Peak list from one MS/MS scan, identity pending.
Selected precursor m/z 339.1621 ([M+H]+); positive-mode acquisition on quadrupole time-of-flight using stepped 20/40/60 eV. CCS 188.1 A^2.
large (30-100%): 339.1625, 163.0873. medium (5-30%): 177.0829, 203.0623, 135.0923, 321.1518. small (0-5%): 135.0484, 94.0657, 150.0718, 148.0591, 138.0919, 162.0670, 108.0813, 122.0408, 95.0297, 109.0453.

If [M+H]+ is correct, the neutral compound is 339.1621 - 1.0073 = 338.1548 Da.
Of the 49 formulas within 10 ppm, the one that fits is C19H19FN4O (+1.6 ppm, RDBE 12).
Observed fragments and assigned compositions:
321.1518 C19H18FN4+, loss of water (H2O)
203.0623 C11H8FN2O+, loss of C8H12N2
177.0829 C10H10FN2+, loss of C9H10N2O
163.0873 C9H11N2O+, loss of C10H9FN2
Explained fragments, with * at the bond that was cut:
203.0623 *C(=O)c1nn(-c2ccc(F)cc2)cc1C
177.0829 *c1nn(-c2ccc(F)cc2)cc1C
163.0873 *C(=O)Nc1c(C)cc(C)nc1C
Verdict: c1cc(F)ccc1-n1cc(C)c(C(=O)Nc2c(C)cc(C)nc2C)n1 (formula C19H19FN4O).
